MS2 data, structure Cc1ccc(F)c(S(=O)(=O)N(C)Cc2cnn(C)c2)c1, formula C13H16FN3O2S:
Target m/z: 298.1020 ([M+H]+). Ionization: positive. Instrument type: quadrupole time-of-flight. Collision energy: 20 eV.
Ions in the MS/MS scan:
95.061 7
124.088 4
125.096 5
173.008 44 C7H6FO2S+
175.004 2
216.050 64 C9H11FNO2S+
218.047 3
298.103 100 C13H17FN3O2S+
Ion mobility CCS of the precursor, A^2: 169.9
